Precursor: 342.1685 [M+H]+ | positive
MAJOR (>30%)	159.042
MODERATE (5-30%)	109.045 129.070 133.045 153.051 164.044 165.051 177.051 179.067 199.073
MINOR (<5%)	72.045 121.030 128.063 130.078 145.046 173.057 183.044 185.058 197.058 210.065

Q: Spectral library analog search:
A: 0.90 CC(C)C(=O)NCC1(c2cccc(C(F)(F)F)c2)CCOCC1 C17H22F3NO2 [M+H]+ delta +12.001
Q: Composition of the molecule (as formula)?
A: C18H22F3NO2
Q: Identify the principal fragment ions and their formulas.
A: 199.073 C11H10F3+; 177.051 C11H7F2+; 165.051 C10H7F2+; 164.044 C10H6F2+; 159.042 C8H6F3+; 153.051 C9H7F2+; 129.070 C10H9+; 109.045 C7H6F+
Q: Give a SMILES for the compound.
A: O=C(NCC1(c2cccc(C(F)(F)F)c2)CCOCC1)C1CCC1
Q: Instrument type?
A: Bruker timsTOF Pro 2
Q: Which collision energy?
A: 60 eV
Q: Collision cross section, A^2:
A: 177.6
